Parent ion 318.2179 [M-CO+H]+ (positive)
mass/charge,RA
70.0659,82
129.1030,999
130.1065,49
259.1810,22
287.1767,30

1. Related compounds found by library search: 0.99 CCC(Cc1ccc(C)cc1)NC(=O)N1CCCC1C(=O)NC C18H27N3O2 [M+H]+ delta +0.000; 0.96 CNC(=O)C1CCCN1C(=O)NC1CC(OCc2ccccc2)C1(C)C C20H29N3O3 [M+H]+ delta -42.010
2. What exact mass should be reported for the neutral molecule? 345.2052
3. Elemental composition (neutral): C19H27N3O3
4. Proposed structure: N1CCCCC(NC(=O)NC2(c3ccc(OC)cc3)CCCC2)C1=O
5. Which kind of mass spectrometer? Bruker timsTOF Pro 2
6. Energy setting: 20 eV
7. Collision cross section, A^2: 177.7
